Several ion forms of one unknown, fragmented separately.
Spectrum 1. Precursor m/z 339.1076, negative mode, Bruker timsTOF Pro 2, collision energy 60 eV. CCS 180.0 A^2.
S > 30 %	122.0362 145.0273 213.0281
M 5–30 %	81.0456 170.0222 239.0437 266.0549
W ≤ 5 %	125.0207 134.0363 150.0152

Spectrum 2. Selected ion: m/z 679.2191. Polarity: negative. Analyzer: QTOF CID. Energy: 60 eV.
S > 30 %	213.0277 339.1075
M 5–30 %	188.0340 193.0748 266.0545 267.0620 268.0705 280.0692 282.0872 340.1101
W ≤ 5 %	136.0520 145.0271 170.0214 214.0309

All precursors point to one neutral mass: 340.1149 from 339.1076 as [M-H]-, 340.1132 from 679.2191 as [2M-H]-.
Formula	C15H15F3N4O2
Fragments	from the [2M-H]- precursor, 339.1075 C15H14F3N4O2-; 268.0705 C12H9F3N3O-; 266.0545 C12H7F3N3O-; 145.0271 C7H4F3-; 136.0520 C6H6N3O-
Smiles	CNC(=O)Cn1nc(NC(=O)c2ccc(C(F)(F)F)cc2)cc1C
